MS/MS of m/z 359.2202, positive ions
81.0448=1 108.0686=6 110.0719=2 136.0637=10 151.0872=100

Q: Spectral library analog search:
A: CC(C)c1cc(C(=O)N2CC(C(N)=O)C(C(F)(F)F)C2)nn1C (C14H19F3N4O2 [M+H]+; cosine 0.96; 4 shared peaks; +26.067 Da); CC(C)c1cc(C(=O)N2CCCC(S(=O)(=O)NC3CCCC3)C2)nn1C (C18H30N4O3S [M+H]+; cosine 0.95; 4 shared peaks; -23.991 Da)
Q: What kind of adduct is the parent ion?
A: [M+H]+
Q: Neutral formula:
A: C18H26N6O2
Q: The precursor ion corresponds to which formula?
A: C18H27N6O2+
Q: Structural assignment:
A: COC1CC(c2nnc3n2CCC3)N(C(=O)c2cc(C(C)C)n(C)n2)C1
Q: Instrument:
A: Bruker timsTOF Pro 2
Q: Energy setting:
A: 60 eV
Q: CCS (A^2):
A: 192.9
